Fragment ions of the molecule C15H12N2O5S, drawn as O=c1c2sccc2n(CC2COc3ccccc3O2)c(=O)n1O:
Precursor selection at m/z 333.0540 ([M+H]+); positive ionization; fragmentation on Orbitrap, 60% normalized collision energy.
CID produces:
30-100%: [103.0541,121.0283,91.0540,121.0647,164.0166,95.0489,93.0697]
5-30%: [107.0490,138.0008,131.0491,156.0115,136.0215]
